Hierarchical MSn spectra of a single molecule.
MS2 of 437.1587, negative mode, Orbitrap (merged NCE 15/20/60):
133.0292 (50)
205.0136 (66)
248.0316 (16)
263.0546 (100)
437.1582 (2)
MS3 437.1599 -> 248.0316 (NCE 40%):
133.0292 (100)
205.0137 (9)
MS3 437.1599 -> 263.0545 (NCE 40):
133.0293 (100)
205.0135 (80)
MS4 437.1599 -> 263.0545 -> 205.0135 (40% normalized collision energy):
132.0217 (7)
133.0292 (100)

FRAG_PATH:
C25H25O7- -(C13H17O)-> C12H8O6-
C25H25O7- -(C12H14O)-> C13H11O6- -(C3H6O)-> C10H5O5-
{"adduct": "[M-H]-", "formula": "C25H26O7", "class": "Fatty acid esters", "np_class": "Shikimates and Phenylpropanoids > Lignans", "smiles": "COC(=O)C1(Cc2ccc(O)c(CC=C(C)C)c2)OC(=O)C(OC)=C1c1ccc(O)cc1", "name": "2-O-methylbutyrolactone I", "main_genus": "Aspergillus"}
